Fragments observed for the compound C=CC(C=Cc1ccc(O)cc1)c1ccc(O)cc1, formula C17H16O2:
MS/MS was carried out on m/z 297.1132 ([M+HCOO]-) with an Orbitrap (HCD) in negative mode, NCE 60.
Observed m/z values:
s, over 30%: [44.9978, 93.0343]
m, 5 to 30%: [117.0341, 119.0500, 143.0500, 157.0652, 235.0754]
